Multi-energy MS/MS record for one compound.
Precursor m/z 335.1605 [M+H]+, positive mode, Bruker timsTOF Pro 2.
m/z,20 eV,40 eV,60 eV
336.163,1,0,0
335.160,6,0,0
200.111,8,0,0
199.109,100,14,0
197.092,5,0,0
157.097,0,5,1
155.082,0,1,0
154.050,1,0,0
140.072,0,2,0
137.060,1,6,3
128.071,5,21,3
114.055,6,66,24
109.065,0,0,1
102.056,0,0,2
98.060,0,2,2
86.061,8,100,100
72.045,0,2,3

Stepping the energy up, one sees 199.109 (C9H15N2O3+) lose its lead to 86.061 (C4H8NO+).
1. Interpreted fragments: 199.109 C9H15N2O3+; 128.071 C6H10NO2+; 114.055 C5H8NO2+; 86.061 C4H8NO+
2. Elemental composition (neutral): C17H22N2O5
3. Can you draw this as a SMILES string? O=C(C1CN(C(C)=O)CCO1)N1CCOc2cc(OC)ccc2C1
